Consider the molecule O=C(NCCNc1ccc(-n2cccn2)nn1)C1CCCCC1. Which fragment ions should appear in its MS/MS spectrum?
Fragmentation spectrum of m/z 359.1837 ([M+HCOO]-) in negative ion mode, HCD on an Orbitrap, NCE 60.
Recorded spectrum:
(41.9979 2) = CNO-
(44.9976 100)
(67.0295 7)
(126.0915 15)
(160.0618 64)
(186.0774 3)
(203.1039 18)
